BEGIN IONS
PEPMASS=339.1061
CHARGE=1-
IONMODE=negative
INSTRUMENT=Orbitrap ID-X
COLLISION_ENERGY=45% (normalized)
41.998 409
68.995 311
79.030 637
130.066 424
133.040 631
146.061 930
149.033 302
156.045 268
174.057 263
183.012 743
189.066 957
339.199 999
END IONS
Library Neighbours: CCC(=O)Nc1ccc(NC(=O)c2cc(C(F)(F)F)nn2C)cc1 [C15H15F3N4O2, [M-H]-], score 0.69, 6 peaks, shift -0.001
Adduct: [M-H]-
Formula: C15H15F3N4O2
Smiles: O=C(Nc1cnn(CC(F)(F)F)c1)NC1c2ccccc2CC1O
